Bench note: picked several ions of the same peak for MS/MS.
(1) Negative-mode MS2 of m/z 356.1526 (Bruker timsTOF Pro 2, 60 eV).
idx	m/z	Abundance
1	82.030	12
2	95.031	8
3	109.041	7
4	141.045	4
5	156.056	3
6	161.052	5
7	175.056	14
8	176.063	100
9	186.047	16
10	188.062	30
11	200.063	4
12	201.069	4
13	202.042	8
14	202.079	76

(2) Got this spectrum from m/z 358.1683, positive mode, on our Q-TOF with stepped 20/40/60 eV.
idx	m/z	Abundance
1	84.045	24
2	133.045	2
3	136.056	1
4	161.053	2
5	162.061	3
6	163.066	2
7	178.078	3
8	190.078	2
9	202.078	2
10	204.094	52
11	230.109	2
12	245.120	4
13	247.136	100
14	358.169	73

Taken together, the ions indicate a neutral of 357.1599 from 356.1526 as [M-H]-; 357.1610 from 358.1683 as [M+H]+.
{"formula": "C18H20FN5O2", "fragments": "from the [M-H]- precursor, 202.079 C11H9FN3-, 188.062 C10H7FN3-, 186.047 C10H5FN3-, 176.063 C9H7FN3-, 82.030 C4H4NO-", "name": "(5R)-5-{4-[3-(2-fluorophenyl)-1H-pyrazol-5-yl]piperazine-1-carbonyl}pyrrolidin-2-one", "smiles": "O=C1CCC(C(=O)N2CCN(c3cc(-c4ccccc4F)n[nH]3)CC2)N1"}
